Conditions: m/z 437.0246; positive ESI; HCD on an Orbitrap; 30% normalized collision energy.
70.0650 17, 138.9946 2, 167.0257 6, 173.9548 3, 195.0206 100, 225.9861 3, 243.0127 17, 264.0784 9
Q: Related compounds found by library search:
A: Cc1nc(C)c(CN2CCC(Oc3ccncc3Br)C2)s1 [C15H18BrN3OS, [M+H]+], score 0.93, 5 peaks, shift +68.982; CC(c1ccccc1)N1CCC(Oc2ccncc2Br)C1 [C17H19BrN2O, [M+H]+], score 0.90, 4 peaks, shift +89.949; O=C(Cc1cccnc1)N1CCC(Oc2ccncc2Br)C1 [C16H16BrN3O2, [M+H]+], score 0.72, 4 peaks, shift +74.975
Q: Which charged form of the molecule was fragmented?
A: [M+H]+
Q: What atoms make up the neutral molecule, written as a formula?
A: C19H18BrClN2O3
Q: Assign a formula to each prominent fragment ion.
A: 264.0784 C14H15ClNO2+, 243.0127 C9H12BrN2O+, 195.0206 C10H8ClO2+, 167.0257 C9H8ClO+, 70.0650 C4H8N+
Q: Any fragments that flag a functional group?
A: 70.0650 = pyrrolinium (proline/pyrrolidine immonium)
Q: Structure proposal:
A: O=C(CCC(=O)N1CCC(Oc2ccc(Br)cn2)C1)c1ccc(Cl)cc1
